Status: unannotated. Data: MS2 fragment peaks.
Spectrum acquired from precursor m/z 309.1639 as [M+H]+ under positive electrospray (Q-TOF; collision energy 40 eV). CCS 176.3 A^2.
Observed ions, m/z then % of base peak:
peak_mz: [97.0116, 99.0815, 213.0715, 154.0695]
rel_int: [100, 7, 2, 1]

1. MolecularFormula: C16H24N2O2S
2. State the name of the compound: N-({cyclopropyl[(thiophen-3-yl)methyl]carbamoyl}methyl)-3,3-dimethylbutanamide
3. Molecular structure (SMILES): CC(C)(C)CC(=O)NCC(=O)N(Cc1ccsc1)C1CC1
